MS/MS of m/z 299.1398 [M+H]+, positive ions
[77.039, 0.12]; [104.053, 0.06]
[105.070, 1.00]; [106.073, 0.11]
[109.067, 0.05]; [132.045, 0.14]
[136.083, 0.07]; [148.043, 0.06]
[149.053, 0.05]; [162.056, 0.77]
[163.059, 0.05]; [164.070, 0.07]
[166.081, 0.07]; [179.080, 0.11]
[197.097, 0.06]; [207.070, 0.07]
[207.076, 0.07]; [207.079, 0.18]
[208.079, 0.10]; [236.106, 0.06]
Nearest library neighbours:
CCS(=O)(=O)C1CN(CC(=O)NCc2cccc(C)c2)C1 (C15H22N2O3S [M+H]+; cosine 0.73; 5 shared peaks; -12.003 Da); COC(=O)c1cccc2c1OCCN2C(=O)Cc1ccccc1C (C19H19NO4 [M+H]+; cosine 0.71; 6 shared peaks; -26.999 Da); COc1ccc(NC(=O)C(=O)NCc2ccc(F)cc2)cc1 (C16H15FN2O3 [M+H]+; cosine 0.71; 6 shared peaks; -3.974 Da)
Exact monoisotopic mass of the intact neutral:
298.1317
Formula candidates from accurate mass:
C12H21F3N2OS (-0.5 ppm), C17H18N2O3 (+2.6 ppm), C13H22F3O2P (+5.3 ppm); 33 CHNOPSFCl formulas within 10 ppm
Composition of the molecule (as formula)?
C17H18N2O3
Structurally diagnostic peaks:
77.039 = phenyl
What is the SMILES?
COc1ccc(NC(=O)C(=O)NCc2ccc(C)cc2)cc1
MS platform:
Bruker timsTOF Pro 2
CE:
stepped 20/40/60 eV
Collision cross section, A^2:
166.8
